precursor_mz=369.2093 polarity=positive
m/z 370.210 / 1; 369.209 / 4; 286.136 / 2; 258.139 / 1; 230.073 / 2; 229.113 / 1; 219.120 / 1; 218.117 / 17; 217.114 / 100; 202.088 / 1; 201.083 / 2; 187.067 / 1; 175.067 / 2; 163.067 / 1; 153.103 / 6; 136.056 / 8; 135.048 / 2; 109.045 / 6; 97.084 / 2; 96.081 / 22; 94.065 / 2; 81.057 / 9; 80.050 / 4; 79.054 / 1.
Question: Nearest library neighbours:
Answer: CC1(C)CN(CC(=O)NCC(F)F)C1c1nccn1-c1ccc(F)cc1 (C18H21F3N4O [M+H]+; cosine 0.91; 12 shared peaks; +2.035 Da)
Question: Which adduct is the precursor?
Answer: [M+H]+
Question: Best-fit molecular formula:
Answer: C21H25FN4O
Question: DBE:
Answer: 11
Question: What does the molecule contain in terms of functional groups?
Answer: amide, tertiary amine, benzene ring, imidazole, aryl fluoride, alkyne
Question: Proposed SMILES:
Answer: C#CCCN(C)CC(=O)N1CC(C)(C)C1c1nccn1-c1ccc(F)cc1
Question: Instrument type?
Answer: Bruker timsTOF Pro 2
Question: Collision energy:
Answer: stepped 20/40/60 eV
Question: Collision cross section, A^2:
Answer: 184.8
